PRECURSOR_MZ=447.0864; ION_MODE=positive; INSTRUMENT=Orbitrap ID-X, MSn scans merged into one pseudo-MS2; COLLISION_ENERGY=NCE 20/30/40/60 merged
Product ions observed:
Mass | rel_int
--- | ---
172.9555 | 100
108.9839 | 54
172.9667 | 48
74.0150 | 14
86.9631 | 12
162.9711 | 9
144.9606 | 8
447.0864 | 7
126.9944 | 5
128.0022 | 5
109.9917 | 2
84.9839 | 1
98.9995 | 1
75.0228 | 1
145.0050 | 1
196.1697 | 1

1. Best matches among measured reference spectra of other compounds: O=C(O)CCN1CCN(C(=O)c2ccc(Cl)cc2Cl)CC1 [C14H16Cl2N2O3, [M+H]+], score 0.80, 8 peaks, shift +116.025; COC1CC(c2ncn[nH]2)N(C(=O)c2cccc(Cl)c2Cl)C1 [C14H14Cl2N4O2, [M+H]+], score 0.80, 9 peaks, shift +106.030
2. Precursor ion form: [M+H]+
3. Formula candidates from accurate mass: C12H20ClFN6O7S (+1.0 ppm), C22H20Cl2N2O4 (-2.0 ppm), C12H22F3O12P (-2.2 ppm), C15H25Cl2F4O4P (-2.8 ppm), C10H23Cl2F2N6O5P (-4.8 ppm); 183 CHNOPSFCl formulas within 5 ppm
4. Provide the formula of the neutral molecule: C22H20Cl2N2O4
5. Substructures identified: amide, imide, methoxy, benzene ring, aryl chloride
6. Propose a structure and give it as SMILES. COc1ccc(N2C(=O)C3CCCCC3C2=O)cc1NC(=O)c1ccc(Cl)cc1Cl
